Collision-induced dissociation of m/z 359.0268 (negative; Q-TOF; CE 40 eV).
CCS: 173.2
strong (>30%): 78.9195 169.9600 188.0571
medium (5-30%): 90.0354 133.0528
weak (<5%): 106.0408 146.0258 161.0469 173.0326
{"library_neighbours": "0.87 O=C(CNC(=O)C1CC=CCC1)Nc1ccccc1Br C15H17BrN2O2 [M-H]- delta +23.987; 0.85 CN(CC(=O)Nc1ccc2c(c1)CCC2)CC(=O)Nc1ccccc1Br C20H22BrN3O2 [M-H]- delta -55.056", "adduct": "[M-H]-", "neutral_mass": "360.0334", "formula": "C14H13BrN6O", "fragments": "188.0571 C8H6N5O-; 169.9600 C6H5BrN-; 161.0469 C7H5N4O-; 133.0528 C6H5N4-; 90.0354 C6H4N-; 78.9195 Br-", "groups": "amide, benzene ring, pyrazole, pyrimidine, aryl bromide", "smiles": "C(=O)(CNc1ncnc2c1cnn2C)Nc1ccccc1Br"}
